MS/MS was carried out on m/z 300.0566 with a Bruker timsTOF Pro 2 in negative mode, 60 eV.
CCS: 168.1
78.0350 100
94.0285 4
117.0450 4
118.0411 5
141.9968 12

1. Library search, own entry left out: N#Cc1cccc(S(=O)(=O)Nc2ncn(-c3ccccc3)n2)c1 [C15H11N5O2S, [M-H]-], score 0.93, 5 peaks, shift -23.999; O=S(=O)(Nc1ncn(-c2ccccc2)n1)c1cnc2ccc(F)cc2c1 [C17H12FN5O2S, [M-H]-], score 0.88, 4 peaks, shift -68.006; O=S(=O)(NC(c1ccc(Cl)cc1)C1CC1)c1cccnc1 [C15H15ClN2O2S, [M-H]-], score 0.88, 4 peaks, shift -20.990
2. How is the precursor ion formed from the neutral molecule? [M-H]-
3. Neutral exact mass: 301.0633
4. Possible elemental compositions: C13H11N5O2S (+1.8 ppm), C11H16N3O3PS (-3.7 ppm), C9H17ClFN3O3S (-8.1 ppm), C7H16ClN5O4S (+9.0 ppm); 50 CHNOPSFCl formulas within 10 ppm
5. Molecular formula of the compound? C13H11N5O2S
6. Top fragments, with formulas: 141.9968 C5H4NO2S-, 78.0350 C5H4N-
7. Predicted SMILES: O=S(=O)(Nc1ncn(-c2ccccc2)n1)c1cccnc1
